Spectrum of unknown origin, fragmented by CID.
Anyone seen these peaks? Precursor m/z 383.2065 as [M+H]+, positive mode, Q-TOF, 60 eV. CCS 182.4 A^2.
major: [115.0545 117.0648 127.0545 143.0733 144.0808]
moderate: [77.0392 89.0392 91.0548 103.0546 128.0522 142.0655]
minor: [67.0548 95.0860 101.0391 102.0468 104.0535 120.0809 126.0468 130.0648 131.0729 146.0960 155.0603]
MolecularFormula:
C19H25F3N4O
Which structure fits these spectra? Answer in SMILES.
c1(C(C)NCC2CCCCC2OCC(F)(F)F)ccccc1-n1ccnn1
Proper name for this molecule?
{1-[2-(1H-1,2,3-triazol-1-yl)phenyl]ethyl}({[2-(2,2,2-trifluoroethoxy)cyclohexyl]methyl})amine
